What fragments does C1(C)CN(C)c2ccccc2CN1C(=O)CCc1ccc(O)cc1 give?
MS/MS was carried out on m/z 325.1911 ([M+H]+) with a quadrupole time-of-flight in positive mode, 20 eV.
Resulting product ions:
(206.118 1.00) C12H16NO2+,(325.191 0.93) C20H25N2O2+,(160.113 0.81) C11H14N+,(177.139 0.32) C11H17N2+,(107.049 0.05) C7H7O+,(176.132 0.04) C11H16N2+,(100.076 0.02) C5H10NO+,(204.103 0.02) C12H14NO2+
